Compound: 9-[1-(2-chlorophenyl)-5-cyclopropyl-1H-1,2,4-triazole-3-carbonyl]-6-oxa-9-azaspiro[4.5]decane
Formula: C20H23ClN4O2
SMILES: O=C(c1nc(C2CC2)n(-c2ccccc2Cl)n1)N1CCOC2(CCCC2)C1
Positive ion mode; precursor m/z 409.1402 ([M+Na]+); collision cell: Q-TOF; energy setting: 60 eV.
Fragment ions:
- DOMINANT, >30%: 109.101 [C8H13+]
- INTERMEDIATE, 5-30%: 78.045	79.055 [C6H7+]	81.070 [C6H9+]	178.017 [C8H5ClN3+]
- MINOR, <5%: 158.128
CCS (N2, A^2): 201.9
